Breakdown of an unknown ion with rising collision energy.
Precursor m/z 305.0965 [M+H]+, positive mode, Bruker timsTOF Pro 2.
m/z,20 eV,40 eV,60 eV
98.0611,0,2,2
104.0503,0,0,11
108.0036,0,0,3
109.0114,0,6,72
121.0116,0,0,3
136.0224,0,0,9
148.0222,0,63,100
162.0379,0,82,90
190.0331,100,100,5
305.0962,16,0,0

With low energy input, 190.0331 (C10H8NOS+) is the prominent product ion; with high energy input, 148.0222 (C8H6NS+) is.
fragments: 190.0331 C10H8NOS+, 162.0379 C9H8NS+, 148.0222 C8H6NS+, 104.0503 C7H6N+
formula: C15H16N2O3S
smiles: O=C(O)C1CCN(C(=O)CCc2nc3ccccc3s2)C1
name: 1-[3-(1,3-benzothiazol-2-yl)propanoyl]pyrrolidine-3-carboxylic acid
